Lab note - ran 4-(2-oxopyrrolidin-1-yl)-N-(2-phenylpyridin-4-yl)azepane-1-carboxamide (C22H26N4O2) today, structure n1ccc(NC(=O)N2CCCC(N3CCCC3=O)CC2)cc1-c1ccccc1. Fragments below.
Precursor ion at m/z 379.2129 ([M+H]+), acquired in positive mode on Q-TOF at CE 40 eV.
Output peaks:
98.097 / 10 C6H12N+
166.123 / 4 C10H16NO+
183.150 / 18 C10H19N2O+
197.072 / 100 C12H9N2O+
CCS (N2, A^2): 195.9
